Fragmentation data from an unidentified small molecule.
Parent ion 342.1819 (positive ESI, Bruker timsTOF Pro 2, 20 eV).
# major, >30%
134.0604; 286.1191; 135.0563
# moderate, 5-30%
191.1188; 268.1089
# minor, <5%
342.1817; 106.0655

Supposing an [M+H]+ ion, M works out to 342.1819 - 1.0073 = 341.1746 Da.
With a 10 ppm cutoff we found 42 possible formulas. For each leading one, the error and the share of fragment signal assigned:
C12H23N9OS 0.0 ppm, 100%
C19H23N3O3 +2.0 ppm, 100%
C14H24ClN7O +4.5 ppm, 100%
C13H24N7O2P +5.0 ppm, 100%
C12H20FN9O2 +6.5 ppm, 100%
Parsimony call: C19H23N3O3 (+2.0 ppm, RDBE 10) beats C12H23N9OS, which covers the fragments equally but needs more heteroatom kinds.
Fragment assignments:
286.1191 C15H16N3O3+, loss of butene (C4H8)
268.1089 C15H14N3O2+, loss of C4H10O
191.1188 C11H15N2O+, loss of C8H9NO2
135.0563 C7H7N2O+, loss of C12H17NO2
134.0604 C8H8NO+, loss of C11H16N2O2
The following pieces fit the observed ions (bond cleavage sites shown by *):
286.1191 *n1nc(C(=O)Nc2cc(C(=O)O)ccc2C)cc1C1CC1
268.1089 *C(=O)c1ccc(C)c(NC(=O)c2cc(C3CC3)n(*)n2)c1
191.1188 *C(=O)c1cc(C2CC2)n(C(C)(C)C)n1
135.0563 *C(=O)c1cc(C2CC2)n(*)n1
The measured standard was 3-(1-tert-butyl-5-cyclopropyl-1H-pyrazole-3-amido)-4-methylbenzoic acid (C19H23N3O3), SMILES Cc1ccc(C(=O)O)cc1NC(=O)c1cc(C2CC2)n(C(C)(C)C)n1.
